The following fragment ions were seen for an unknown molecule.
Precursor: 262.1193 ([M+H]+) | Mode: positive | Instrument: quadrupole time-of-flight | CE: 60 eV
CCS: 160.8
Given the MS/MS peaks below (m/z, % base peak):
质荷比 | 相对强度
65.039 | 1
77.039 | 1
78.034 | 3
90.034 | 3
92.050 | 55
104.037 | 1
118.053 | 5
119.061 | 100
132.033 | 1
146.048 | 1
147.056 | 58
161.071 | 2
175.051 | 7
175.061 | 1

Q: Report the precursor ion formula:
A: C13H16N3O3+
Q: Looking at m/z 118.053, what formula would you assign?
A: C7H6N2+
Q: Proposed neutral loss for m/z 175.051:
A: C4H9NO
Q: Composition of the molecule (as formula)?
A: C13H15N3O3
Q: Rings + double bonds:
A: 8
Q: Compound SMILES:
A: c1(C(=O)N2CC(OC)C2)ccc2c(c1)[nH]c(=O)n2C
